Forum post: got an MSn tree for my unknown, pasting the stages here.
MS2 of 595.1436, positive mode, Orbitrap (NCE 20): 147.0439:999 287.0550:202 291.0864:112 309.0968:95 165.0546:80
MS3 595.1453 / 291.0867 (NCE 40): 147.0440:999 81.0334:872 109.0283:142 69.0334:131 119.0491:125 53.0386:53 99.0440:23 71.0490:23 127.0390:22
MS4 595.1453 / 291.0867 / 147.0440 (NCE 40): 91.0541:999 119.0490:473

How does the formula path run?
C30H27O13+, minus C15H12O7 gives C15H15O6+, minus C6H8O4 gives C9H7O2+
{"adduct": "[M+H]+", "formula": "C30H26O13", "class": "Phenylpropanoids and polyketides > Flavonoids > Flavonoid glycosides", "np_class": "Shikimates and Phenylpropanoids; Flavonoids", "smiles": "C1(O)C(Oc2c(-c3ccc(O)cc3)oc3cc(O)cc(O)c3c2=O)OC(COC(=O)C=Cc2ccc(O)cc2)C(O)C1O", "name": "Tiliroside", "reported_from": "Quercus ilex, Phlomoides spectabilis and 44 more"}
